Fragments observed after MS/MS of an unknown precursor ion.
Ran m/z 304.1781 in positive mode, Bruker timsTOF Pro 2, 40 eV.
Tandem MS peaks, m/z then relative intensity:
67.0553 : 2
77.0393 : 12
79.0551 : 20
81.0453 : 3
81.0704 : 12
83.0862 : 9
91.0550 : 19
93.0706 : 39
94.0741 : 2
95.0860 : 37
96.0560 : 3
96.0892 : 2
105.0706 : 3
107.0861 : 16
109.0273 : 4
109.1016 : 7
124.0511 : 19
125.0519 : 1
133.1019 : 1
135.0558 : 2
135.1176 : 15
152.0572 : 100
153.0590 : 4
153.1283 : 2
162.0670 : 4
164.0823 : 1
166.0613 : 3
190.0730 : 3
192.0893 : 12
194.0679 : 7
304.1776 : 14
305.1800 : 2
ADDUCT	[M+H]+
FORMULA	C15H21N5O2
SMILES	n1nn(C)c2ncn(CC3CC4(CCCCC4)CO3)c(=O)c12
